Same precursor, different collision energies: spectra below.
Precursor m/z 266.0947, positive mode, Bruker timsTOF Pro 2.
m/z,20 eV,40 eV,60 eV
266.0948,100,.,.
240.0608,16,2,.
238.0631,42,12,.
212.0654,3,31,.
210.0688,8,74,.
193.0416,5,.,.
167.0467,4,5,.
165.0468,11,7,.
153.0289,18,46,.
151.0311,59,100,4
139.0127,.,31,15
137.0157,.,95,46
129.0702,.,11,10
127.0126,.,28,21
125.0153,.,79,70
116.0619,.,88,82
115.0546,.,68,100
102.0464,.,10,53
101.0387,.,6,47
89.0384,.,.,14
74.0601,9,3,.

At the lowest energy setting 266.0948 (C14H17ClNO2+) is the base peak; at the highest, 115.0546 (C9H7+) is.
Ion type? [M+H]+. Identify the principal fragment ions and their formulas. 238.0631 C12H13ClNO2+, 210.0688 C11H13ClNO+, 165.0468 C10H10Cl+, 151.0311 C9H8Cl+, 137.0157 C8H6Cl+, 129.0702 C10H9+, 125.0153 C7H6Cl+, 116.0619 C9H8+. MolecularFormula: C14H16ClNO2. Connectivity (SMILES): O=C(N1CC(O)C1)C1(c2ccc(Cl)cc2)CCC1.
